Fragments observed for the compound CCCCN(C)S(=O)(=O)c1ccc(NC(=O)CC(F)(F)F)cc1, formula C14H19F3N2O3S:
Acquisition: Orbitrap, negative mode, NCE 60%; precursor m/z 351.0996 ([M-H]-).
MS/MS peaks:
mz,intensity
41.998,100
64.970,18
65.998,17
92.050,52
107.037,25
108.990,22
117.021,26
118.029,13
155.004,16
181.991,16
201.040,29
211.017,11
